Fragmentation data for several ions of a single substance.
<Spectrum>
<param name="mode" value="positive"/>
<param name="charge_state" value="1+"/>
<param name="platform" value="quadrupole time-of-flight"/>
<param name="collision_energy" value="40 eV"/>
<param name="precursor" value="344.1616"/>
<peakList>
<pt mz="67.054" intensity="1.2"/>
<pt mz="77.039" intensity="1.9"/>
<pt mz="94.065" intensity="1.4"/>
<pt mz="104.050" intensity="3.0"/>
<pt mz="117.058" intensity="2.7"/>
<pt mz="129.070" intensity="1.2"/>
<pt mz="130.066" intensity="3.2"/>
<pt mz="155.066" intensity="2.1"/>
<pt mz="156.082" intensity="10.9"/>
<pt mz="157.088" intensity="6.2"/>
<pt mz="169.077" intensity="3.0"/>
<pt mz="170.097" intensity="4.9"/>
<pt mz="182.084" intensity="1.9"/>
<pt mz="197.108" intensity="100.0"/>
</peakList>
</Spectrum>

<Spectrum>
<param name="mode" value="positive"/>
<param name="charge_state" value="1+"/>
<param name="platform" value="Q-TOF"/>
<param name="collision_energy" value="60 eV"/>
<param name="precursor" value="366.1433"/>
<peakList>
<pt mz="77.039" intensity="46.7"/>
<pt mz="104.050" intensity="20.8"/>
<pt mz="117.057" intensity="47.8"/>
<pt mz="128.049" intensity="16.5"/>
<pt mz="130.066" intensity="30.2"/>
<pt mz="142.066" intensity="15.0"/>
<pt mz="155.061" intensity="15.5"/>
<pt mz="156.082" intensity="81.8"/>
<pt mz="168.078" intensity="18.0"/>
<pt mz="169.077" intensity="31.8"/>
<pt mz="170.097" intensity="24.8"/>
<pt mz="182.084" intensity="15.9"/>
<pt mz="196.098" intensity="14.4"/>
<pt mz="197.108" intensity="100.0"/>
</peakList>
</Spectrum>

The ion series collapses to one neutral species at 343.1543 from 344.1616 as [M+H]+, 343.1541 from 366.1433 as [M+Na]+.
{"formula": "C18H21N3O4", "fragments": "from the [M+Na]+ precursor, 197.108 C13H13N2+, 182.084 C12H10N2+, 169.077 C11H9N2+, 104.050 C7H6N+, 77.039 C6H5+", "smiles": "COC(=O)N(C)CC(=O)OCc1nn(-c2ccccc2)c2c1CCC2"}
